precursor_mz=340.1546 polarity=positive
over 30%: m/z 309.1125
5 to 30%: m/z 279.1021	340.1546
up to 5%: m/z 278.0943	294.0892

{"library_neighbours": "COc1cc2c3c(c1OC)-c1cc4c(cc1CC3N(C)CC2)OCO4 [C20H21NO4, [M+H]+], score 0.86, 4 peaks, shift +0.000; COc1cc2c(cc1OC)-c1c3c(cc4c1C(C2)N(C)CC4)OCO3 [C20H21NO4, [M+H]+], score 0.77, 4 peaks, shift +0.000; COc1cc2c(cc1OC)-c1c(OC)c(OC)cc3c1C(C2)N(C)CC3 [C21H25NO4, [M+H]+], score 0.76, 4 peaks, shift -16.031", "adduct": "[M+H]+", "candidate_formulas": "C20H21NO4 (+0.8 ppm), C13H18F5N5 (-2.7 ppm), C15H21F4NO3 (+4.6 ppm); 21 CHNOPSFCl formulas within 5 ppm", "formula": "C20H21NO4", "class": "Alkaloids and derivatives / Aporphines", "smiles": "COc1ccc2c(c1OC)CC1c3c(cc4c(c3-2)OCO4)CCN1C", "name": "Crebanine", "reported_from": "Stephania venosa, Stephania bancroftii, Stephania cephalantha and 6 more", "instrument": "Orbitrap ID-X", "collision_energy": "NCE 20%"}
